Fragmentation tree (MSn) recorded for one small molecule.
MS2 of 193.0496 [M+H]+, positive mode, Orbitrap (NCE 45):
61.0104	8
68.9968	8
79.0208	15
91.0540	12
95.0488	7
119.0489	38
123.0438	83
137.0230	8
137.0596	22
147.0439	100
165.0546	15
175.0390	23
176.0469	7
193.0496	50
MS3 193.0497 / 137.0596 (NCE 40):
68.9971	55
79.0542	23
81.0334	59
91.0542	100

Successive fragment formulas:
C10H9O4+, minus C2O2 gives C8H9O2+
Question: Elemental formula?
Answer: C10H8O4
Question: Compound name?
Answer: 1,3,6,8-Tetrahydroxynaphthalene
Question: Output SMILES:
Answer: c1(O)cc(O)cc2cc(O)cc(O)c12
Question: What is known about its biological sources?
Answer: Aspergillus fumigatus, Aspergillus flavus
